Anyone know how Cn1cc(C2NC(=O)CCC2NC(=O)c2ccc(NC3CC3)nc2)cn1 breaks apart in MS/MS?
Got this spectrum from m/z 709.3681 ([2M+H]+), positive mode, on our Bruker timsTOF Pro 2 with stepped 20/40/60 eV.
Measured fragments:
161.072|100 C9H9N2O+
177.114|38 C9H13N4+
178.097|5 C9H12N3O+
355.188|87 C18H23N6O2+
